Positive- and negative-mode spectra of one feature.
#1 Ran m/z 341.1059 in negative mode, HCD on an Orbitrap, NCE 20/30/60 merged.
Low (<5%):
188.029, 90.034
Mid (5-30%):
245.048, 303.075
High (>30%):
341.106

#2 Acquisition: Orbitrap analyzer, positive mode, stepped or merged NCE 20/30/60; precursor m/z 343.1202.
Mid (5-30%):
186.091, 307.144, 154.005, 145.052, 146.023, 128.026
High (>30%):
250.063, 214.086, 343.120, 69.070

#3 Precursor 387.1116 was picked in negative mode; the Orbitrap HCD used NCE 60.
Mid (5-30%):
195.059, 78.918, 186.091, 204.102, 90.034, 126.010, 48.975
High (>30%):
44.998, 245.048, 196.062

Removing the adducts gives 342.1132 from 341.1059 as [M-H]-; 342.1129 from 343.1202 as [M+H]+; 342.1134 from 387.1116 as [M+HCOO]-.
Question: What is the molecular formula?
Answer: C19H19ClN2O2
Question: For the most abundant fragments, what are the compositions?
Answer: from the [M+H]+ precursor, 307.144 C19H19N2O2+; 250.063 C13H13ClNO2+; 214.086 C13H12NO2+; 186.091 C12H12NO+; 69.070 C5H9+
Question: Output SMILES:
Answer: O=C(Nc1ccccc1)c1ccc(Cl)c(NC(=O)C2CCCC2)c1
